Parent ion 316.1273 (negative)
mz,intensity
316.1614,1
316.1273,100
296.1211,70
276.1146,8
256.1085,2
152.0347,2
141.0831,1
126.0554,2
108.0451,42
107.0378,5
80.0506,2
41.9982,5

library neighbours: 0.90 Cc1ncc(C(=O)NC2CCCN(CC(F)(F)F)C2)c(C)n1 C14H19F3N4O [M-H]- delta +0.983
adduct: [M-H]-
candidate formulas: C12H23N5OS2 (+0.5 ppm), C14H18F3N3O2 (-1.7 ppm), C10H25FN3O3PS (+2.4 ppm); 18 CHNOPSFCl formulas within 5 ppm
formula: C14H18F3N3O2
fragments: 296.1211 C14H16F2N3O2-, 276.1146 C14H15FN3O2-, 108.0451 C6H6NO-
neutral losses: FH (hydrogen fluoride) to 296.1211
diagnostic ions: 41.9982 = cyanate
smiles: Cn1cc(C(=O)NC2CCN(CC(F)(F)F)CC2)ccc1=O
instrument: Orbitrap ID-X
collision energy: stepped or merged NCE 20/30/60
